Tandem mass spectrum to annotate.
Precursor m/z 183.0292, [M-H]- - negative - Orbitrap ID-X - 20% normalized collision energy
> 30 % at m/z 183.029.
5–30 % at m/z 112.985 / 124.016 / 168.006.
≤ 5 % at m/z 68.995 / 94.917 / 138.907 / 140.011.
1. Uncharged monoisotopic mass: 184.0372
2. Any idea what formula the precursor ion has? C8H7O5-
3. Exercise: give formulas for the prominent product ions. 168.006 C7H4O5-; 124.016 C6H4O3-
4. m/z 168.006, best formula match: C7H4O5-
5. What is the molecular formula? C8H8O5
6. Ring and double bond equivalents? 5
7. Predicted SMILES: COC(=O)c1cc(O)c(O)c(O)c1
8. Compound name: Methyl gallate
9. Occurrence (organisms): Haematoxylum campechianum, Paeonia emodi, Galphimia glauca, Combretum quadrangulare and 55 more
